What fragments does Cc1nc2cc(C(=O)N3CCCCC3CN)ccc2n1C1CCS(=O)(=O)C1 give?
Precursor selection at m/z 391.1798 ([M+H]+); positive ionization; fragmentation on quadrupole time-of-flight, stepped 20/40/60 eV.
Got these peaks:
strong (>30%): 277.065 391.181
medium (5-30%): 131.061 159.057 185.072 374.155
weak (<5%): 157.077 282.161
Collision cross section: 204.6
